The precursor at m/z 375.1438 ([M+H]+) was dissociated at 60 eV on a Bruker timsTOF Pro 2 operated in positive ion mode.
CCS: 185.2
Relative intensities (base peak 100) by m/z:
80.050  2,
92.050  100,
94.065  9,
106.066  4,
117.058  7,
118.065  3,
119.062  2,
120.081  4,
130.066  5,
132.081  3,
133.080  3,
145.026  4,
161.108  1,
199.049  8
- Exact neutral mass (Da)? 374.1354
- MS2 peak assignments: 199.049 C9H6F3N2+, 94.065 C6H8N+, 92.050 C6H6N+
- Which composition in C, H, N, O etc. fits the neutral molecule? C19H17F3N4O
- What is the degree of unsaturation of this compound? 12
- Structural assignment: FC(F)(F)c1ccc(-c2noc(CN(Cc3cccnc3)C3CC3)n2)cc1
- What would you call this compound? N-[(pyridin-3-yl)methyl]-N-({3-[4-(trifluoromethyl)phenyl]-1,2,4-oxadiazol-5-yl}methyl)cyclopropanamine
